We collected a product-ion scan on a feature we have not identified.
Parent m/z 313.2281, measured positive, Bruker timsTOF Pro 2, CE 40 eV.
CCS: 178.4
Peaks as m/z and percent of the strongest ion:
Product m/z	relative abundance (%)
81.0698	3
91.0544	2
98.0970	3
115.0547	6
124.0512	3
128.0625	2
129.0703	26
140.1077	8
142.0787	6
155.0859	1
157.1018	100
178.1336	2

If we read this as [M+H]+, the neutral should be 313.2281 - 1.0073 = 312.2208 Da.
The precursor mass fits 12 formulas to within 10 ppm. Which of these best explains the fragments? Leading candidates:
C17H29FN2O2 -1.5 ppm, 10%
C20H28N2O +2.1 ppm, 97%
C10H26F2N8O +3.4 ppm, 65%
C17H32N2OS -8.7 ppm, 10%
C20H28N2O (+2.1 ppm, RDBE 8) gives the best fit to the product ions.
With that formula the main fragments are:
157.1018 C12H13+, loss of C8H16N2O
142.0787 C11H10+, loss of C9H19N2O
140.1077 C8H14NO+, loss of C12H15N
129.0703 C10H9+, loss of C10H20N2O
115.0547 C9H7+, loss of C11H22N2O
This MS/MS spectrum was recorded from CC(=O)NC1CCC(NC2CC3CCCc4cccc2c43)CC1, which has the formula C20H28N2O.
Remember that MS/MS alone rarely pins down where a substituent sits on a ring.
